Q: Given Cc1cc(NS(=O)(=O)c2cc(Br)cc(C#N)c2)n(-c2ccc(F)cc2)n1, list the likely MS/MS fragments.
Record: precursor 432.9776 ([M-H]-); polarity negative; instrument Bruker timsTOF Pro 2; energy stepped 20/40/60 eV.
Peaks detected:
432.9783 ... 100 <C17H11BrFN4O2S->, 369.0155 ... 7, 257.9672 ... 23, 243.9527 ... 24, 243.9074 ... 4 <C7H3BrNO2S->, 218.9561 ... 11, 190.0784 ... 3 <C10H9FN3->, 189.0703 ... 3, 179.9454 ... 10 <C7H3BrN->, 164.0259 ... 3, 78.9195 ... 20 <Br->
